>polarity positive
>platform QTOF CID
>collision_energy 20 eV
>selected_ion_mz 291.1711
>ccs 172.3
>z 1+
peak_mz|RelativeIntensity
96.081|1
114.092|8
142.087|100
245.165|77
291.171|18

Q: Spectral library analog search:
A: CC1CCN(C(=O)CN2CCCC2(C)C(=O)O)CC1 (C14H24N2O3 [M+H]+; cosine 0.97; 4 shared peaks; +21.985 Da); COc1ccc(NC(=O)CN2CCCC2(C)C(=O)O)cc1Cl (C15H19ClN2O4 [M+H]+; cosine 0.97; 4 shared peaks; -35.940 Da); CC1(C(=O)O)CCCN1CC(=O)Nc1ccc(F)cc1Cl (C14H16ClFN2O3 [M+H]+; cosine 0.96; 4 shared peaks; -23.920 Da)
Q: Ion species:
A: [M+H]+
Q: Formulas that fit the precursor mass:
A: C9H22N8OS (+0.3 ppm), C16H22N2O3 (+2.7 ppm), C10H23N6O2P (+6.2 ppm); 15 CHNOPSFCl formulas within 10 ppm
Q: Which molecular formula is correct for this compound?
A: C16H22N2O3
Q: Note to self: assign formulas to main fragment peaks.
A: 245.165 C15H21N2O+; 142.087 C7H12NO2+; 114.092 C6H12NO+
Q: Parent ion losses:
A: CH2O2 (formic acid (or H2O + CO)) to 245.165
Q: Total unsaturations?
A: 7
Q: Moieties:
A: carboxylic acid; amide; tertiary amine; benzene ring; pyrrolidine
Q: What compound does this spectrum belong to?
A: 1-{[(3,5-dimethylphenyl)carbamoyl]methyl}-2-methylpyrrolidine-2-carboxylic acid
Q: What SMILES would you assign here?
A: C(=O)(CN1CCCC1(C)C(=O)O)Nc1cc(C)cc(C)c1
